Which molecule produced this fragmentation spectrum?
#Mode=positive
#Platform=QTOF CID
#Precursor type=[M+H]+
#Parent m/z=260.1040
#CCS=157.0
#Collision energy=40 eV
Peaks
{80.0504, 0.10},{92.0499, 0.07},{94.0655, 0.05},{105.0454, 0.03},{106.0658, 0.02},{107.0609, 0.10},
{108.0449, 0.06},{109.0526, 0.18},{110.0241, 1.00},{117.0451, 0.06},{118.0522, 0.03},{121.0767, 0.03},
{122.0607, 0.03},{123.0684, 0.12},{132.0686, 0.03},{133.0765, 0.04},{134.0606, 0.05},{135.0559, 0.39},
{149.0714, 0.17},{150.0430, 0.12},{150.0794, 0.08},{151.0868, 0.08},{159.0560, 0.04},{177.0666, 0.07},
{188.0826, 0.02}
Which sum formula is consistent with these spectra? C13H13N3O3
Which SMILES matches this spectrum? c12ncc(C)cc1N(C(=O)c1cc(C)on1)CCO2
What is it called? 5-methyl-3-{7-methyl-1H,2H,3H-pyrido[2,3-b][1,4]oxazine-1-carbonyl}-1,2-oxazole
